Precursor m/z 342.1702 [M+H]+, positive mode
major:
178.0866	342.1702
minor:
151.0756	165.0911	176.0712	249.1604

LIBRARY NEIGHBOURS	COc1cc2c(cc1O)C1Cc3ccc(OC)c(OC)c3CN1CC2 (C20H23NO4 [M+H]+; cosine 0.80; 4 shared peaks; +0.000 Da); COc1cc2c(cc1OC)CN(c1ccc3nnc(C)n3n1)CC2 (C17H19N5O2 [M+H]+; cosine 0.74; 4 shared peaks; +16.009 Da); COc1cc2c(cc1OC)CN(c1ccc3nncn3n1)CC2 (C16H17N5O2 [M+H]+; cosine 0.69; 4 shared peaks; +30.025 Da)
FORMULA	C20H23NO4
FRAGMENTS	178.0866 C10H12NO2+, 151.0756 C9H11O2+
CLASS	Alkaloids and derivatives / Protoberberine alkaloids and derivatives
GROUPS	phenol; methoxy; tertiary amine; benzene ring
SMILES	C1c2c(ccc(OC)c2OC)CC2c3cc(OC)c(O)cc3CCN12
NAME	(+)-Corypalmine
REPORTED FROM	Annona leptopetala, Guatteria friesiana, Corydalis turtschaninovii, among others
INSTRUMENT	Orbitrap ID-X
COLLISION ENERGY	NCE 20
